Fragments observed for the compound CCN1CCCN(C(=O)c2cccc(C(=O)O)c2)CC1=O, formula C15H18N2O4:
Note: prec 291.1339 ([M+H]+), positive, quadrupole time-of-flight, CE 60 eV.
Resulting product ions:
Intense, >30% at m/z 149.024 [C8H5O3+]	121.029 [C7H5O2+]	105.035 [C7H5O+]	93.034 [C6H5O+]	65.039 [C5H5+].
Moderate, 5-30% at m/z 149.035	133.029 [C8H5O2+]	120.045 [C7H6NO+]	106.067 [C7H8N+]	103.019 [C7H3O+]	84.080 [C5H10N+]	77.039 [C6H5+]	75.023 [C6H3+]	73.086.
